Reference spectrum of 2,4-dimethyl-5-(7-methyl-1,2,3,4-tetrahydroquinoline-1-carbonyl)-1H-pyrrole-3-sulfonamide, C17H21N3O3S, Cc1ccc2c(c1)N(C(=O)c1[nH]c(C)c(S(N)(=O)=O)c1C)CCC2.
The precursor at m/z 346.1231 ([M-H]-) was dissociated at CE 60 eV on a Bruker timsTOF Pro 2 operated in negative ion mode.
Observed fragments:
63.964 2 O2S-
77.966 67 NO2S-
78.974 34 HNO2S-
79.981 19 H2NO2S-
122.060 5 C7H8NO-
142.066 95 C10H8N-
144.082 100 C10H10N-
146.098 76 C10H12N-
172.029 4
172.034 6
CCS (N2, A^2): 185.5
